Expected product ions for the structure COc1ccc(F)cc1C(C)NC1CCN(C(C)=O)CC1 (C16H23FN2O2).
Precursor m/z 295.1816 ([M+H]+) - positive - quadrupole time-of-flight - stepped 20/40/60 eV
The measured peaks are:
77.0393; 151 / 84.0815; 74 C5H10N+ / 103.0548; 290 / 109.0454; 88 C7H6F+ / 126.0919; 102 C7H12NO+ / 138.0479; 329 C8H7FO+ / 143.1184; 219 C7H15N2O+ / 153.0717; 1000 C9H10FO+
